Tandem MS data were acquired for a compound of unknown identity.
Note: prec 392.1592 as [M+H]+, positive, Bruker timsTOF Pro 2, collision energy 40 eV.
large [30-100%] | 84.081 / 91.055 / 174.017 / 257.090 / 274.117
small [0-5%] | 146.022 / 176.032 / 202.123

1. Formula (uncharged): C20H20F3N3O2
2. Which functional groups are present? amide; benzene ring; pyridine; piperidine; trifluoromethyl
3. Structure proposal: O=C(NC1CCCN(C(=O)Cc2ccccc2)C1)c1cccnc1C(F)(F)F
